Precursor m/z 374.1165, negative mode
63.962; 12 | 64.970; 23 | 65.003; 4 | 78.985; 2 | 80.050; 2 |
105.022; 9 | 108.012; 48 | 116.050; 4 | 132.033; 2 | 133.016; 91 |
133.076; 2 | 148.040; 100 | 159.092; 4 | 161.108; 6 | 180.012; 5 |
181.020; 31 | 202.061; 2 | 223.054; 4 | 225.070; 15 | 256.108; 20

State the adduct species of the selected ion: [M-H]-
Candidate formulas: C10H25N5O6S2 (-2.3 ppm), C15H25ClF3NO2S (-2.4 ppm), C13H19ClF5N5 (-3.0 ppm), C18H21N3O4S (-4.0 ppm); 51 CHNOPSFCl formulas within 5 ppm
Molecular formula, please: C18H21N3O4S
Functional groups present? amide, methoxy, sulfonamide, benzene ring, pyridine
Enter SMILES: CCNS(=O)(=O)c1ccc2c(c1)N(C(=O)Cc1ccc(OC)cn1)CC2
Title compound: N-ethyl-1-[2-(5-methoxypyridin-2-yl)acetyl]-2,3-dihydro-1H-indole-6-sulfonamide
Instrument: Orbitrap ID-X
CE: NCE 60
